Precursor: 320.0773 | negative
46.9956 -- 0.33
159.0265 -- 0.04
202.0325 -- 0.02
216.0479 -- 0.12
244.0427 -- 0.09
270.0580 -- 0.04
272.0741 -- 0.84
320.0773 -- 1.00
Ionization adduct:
[M-H]-
Formula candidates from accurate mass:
C13H17F2NO4S (-0.2 ppm), C16H19NO2S2 (-3.6 ppm), C7H21FN5O2PS2 (-3.9 ppm); 32 CHNOPSFCl formulas within 5 ppm
Elemental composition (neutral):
C16H19NO2S2
Proposed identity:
N-[2-hydroxy-4-(methylsulfanyl)butyl]-4-(thiophen-3-yl)benzamide
2D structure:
CSCCC(O)CNC(=O)c1ccc(-c2ccsc2)cc1
Instrument:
Orbitrap ID-X
CE:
NCE 20
